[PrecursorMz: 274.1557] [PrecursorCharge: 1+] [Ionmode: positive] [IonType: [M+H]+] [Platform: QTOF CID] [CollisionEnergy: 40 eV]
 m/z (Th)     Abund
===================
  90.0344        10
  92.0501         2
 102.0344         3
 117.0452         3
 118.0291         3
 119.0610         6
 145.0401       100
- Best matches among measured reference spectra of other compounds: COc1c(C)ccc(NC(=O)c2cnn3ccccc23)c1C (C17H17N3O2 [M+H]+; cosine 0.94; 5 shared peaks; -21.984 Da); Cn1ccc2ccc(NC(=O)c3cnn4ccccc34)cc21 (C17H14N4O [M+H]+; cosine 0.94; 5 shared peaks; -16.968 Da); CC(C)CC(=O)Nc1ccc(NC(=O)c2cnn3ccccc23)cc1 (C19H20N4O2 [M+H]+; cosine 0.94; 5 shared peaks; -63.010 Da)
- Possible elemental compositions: C12H20FN3O3 (-1.6 ppm), C15H19N3O2 (+2.6 ppm), C12H23ClF3N (+4.8 ppm), C8H16FN9O (+8.2 ppm), C12H23N3O2S (-9.8 ppm); 13 CHNOPSFCl formulas within 10 ppm
- From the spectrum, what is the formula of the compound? C15H19N3O2
- Elucidated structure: CC(NC(=O)C(=O)Nc1ccc(C#N)cc1)C(C)(C)C
- Compound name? N'-(4-cyanophenyl)-N-(3,3-dimethylbutan-2-yl)ethanediamide
